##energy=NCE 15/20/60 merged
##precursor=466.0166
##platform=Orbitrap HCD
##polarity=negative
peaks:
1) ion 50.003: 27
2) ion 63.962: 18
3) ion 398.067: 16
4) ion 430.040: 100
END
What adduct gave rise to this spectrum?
[M+Cl]-
Formula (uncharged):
C17H19Cl2N3O4S
Peak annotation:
430.040 C17H18Cl2N3O4S-; 63.962 O2S-
Neutral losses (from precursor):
ClH (hydrogen chloride) to 430.040
Can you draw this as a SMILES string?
C(O)C1CCC(NS(=O)(=O)c2ccc(-n3ncc(Cl)c(Cl)c3=O)cc2)CC1
